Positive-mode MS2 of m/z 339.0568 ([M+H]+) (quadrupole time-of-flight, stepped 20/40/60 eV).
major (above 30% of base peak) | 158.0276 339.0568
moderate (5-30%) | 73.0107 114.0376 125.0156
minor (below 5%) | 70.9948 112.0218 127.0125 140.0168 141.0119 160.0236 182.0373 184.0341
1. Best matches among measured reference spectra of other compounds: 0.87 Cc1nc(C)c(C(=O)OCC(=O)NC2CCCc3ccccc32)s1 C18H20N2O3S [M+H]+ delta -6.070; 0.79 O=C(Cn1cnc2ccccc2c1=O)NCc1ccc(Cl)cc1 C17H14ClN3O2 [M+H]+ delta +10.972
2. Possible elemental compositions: C15H15ClN2O3S (+1.0 ppm), C18H8F2N2O3 (-2.3 ppm), C19H12FO3P (-3.8 ppm); 122 CHNOPSFCl formulas within 10 ppm
3. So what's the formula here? C15H15ClN2O3S
4. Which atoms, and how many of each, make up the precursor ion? C15H16ClN2O3S+
5. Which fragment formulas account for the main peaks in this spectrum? 158.0276 C6H8NO2S+, 140.0168 C6H6NOS+, 125.0156 C7H6Cl+, 114.0376 C5H8NS+
6. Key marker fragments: 125.0156 = chlorobenzyl
7. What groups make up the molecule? ester; amide; benzene ring; thiazole; aryl chloride
8. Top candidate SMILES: c1(C(=O)OCC(=O)NCc2ccccc2Cl)sc(C)nc1C
9. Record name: {[(2-chlorophenyl)methyl]carbamoyl}methyl 2,4-dimethyl-1,3-thiazole-5-carboxylate
